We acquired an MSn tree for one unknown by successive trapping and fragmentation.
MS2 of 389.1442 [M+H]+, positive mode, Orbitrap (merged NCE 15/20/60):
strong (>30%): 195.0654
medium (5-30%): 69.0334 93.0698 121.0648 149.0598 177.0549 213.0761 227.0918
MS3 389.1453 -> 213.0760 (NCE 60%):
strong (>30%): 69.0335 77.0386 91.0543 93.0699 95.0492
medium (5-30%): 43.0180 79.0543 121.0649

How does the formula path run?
C17H25O10+ -(C7H12O5)-> C10H13O5+
{"formula": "C17H24O10", "class": "Prenol lipids / Terpene glycosides", "smiles": "COC(=O)C1=COC(OC2OC(CO)C(O)C(O)C2O)C2C(C)CC(=O)C12", "name": "Verbenalin"}
